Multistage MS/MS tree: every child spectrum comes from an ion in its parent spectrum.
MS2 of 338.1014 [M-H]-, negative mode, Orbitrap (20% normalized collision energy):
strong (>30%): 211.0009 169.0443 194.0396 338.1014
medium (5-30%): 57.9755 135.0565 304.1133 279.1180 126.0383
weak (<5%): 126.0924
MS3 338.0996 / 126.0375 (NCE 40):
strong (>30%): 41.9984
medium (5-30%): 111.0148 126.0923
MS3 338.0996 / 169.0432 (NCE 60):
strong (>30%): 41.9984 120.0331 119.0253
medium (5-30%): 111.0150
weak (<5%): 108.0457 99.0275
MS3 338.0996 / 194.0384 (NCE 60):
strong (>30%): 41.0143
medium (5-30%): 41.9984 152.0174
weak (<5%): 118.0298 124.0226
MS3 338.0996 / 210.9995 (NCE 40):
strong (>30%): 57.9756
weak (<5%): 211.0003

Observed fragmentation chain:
C15H20N3O2S2-, minus C9H12N2O2S gives C6H8NS-
C15H20N3O2S2-, minus C8H11NOS gives C7H9N2OS-
C15H20N3O2S2-, minus C7H13NO gives C8H7N2OS2-
Formula	C15H21N3O2S2
Smiles	Cc1sc(NC(=S)NC(=O)C2CCCCC2)c(C(N)=O)c1C
